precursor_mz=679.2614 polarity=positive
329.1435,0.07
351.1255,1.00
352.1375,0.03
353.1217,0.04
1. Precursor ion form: [2M+Na]+
2. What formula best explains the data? C16H22ClFN2O2
3. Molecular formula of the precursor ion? C32H44Cl2F2N4NaO4+
4. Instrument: Bruker timsTOF Pro 2
5. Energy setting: 40 eV
6. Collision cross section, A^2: 259.6
